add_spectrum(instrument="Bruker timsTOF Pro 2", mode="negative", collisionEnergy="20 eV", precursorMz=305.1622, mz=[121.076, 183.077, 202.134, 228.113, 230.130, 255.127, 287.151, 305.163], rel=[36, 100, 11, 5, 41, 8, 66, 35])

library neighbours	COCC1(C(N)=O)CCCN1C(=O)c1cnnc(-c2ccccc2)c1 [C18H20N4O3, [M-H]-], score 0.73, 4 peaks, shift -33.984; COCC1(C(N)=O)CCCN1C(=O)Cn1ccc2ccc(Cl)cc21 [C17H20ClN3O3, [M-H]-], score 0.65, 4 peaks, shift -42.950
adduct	[M-H]-
neutral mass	306.1692
candidate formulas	C15H22N4O3 (+0.9 ppm), C15H30O2S2 (+2.5 ppm), C9H23N8O2P (+4.3 ppm), C15H27FO3S (+9.7 ppm); 16 CHNOPSFCl formulas within 10 ppm
formula	C15H22N4O3
fragments	287.151 C15H19N4O2-, 230.130 C13H16N3O-, 202.134 C12H16N3-, 183.077 C8H11N2O3-, 121.076 C7H9N2-
neutral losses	H2O (water) to 287.151
smiles	C(=O)(c1cc(C)nnc1CC)N1CCCC1(COC)C(N)=O
